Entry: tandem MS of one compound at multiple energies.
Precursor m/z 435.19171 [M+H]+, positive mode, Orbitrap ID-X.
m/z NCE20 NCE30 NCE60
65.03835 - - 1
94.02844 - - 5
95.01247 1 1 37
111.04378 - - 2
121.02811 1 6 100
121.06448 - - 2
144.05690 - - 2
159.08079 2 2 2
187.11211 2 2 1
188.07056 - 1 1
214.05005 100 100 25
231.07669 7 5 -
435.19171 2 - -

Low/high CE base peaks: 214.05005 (C12H8NO3+) / 121.02811 (C7H5O2+).
{"fragments": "214.05005 C12H8NO3+, 121.02811 C7H5O2+, 95.01247 C5H3O2+", "formula": "C25H26N2O5", "smiles": "c1(C2(CNC(=O)c3ccc(NC(=O)c4ccco4)cc3)CCOCC2)ccc(OC)cc1", "name": "JW 55"}
